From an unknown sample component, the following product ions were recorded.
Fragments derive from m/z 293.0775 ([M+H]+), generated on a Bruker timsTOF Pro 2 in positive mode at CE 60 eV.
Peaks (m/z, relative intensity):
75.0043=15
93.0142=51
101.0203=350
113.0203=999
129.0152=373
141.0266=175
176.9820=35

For [M+H]+ the neutral molecule weighs 293.0775 - 1.0073 = 292.0702.
Got 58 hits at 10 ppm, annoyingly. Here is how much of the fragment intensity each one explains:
C11H12ClF3N4 -0.1 ppm, 98%
C9H8F4N6O +2.2 ppm, 98%
C11H14F2N2O3S +3.1 ppm, 100%
C12H7F3N6 +6.1 ppm, 98%
Evidence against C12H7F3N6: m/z 176.9820 is matched only by C6H3F2O2S+ from C11H14F2N2O3S.
Fragment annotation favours C11H14F2N2O3S, with a +3.1 ppm error and RDBE of 5.
Peak-by-peak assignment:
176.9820 C6H3F2O2S+, loss of C5H12N2O
113.0203 C6H3F2+, loss of C5H12N2O3S
Which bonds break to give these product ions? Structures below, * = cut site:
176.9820 *S(=O)(=O)c1c(F)cccc1F
113.0203 *c1c(F)cccc1F
The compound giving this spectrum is N,N-dimethyl-2-(N-methyl-2,6-difluorobenzenesulfonamido)acetamide, C11H14F2N2O3S, SMILES CN(C)C(=O)CN(C)S(=O)(=O)c1c(F)cccc1F.
